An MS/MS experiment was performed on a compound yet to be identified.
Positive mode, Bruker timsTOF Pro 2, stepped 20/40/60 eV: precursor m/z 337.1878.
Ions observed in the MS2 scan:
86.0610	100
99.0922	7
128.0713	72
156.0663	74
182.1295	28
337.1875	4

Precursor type [M+H]+; M(neutral) = 337.1878 - 1.0073 = 336.1805 Da.
formula_candidates=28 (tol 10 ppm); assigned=C16H24N4O4; error=+2.3 ppm; rdbe=7
Top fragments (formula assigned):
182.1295 C9H16N3O+, loss of C7H9NO3
156.0663 C7H10NO3+, loss of C9H15N3O
128.0713 C6H10NO2+, loss of C10H15N3O2
99.0922 C5H11N2+, loss of C11H14N2O4
86.0610 C4H8NO+, loss of C12H17N3O3
Fragment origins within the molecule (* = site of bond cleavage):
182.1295 *N1CCN(Cc2cc(C)on2)CC1
156.0663 *C(=O)C1COCCN1C(C)=O
128.0713 *C1COCCN1C(C)=O
99.0922 *CN1CCN(*)CC1
The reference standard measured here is 1-(3-{4-[(5-methyl-1,2-oxazol-3-yl)methyl]piperazine-1-carbonyl}morpholin-4-yl)ethan-1-one, C16H24N4O4, CC(=O)N1CCOCC1C(=O)N1CCN(Cc2cc(C)on2)CC1.
